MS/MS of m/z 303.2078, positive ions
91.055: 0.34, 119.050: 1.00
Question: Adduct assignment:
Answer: [M+H]+
Question: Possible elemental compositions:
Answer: C15H27FN2O3 (-0.2 ppm), C16H31O3P (-1.8 ppm), C18H26N2O2 (+3.6 ppm), C13H27ClN6 (+6.5 ppm), C23H26 (-9.7 ppm); 13 CHNOPSFCl formulas within 10 ppm
Question: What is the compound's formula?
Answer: C18H26N2O2
Question: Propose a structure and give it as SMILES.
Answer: Cc1ccc(C(=O)N2CCN(CC3CCOCC3)CC2)cc1
Question: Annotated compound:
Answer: 1-(4-methylbenzoyl)-4-[(oxan-4-yl)methyl]piperazine
Question: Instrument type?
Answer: Bruker timsTOF Pro 2
Question: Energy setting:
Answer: 40 eV
